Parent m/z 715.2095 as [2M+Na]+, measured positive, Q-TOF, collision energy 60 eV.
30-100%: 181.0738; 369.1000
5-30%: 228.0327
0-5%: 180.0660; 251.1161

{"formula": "C16H18N4O3S", "fragments": "181.0738 C10H10N2Na+", "rdbe": "10", "groups": "sulfone; benzene ring; imidazole", "smiles": "Cc1cccc(-n2ccnc2S(=O)(=O)Cc2noc(C(C)C)n2)c1"}
